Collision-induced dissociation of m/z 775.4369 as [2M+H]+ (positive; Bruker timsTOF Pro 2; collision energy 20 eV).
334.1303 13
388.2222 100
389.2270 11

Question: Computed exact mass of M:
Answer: 387.2158
Question: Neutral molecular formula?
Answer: C21H29N3O4
Question: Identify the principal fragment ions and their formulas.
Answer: 388.2222 C21H30N3O4+
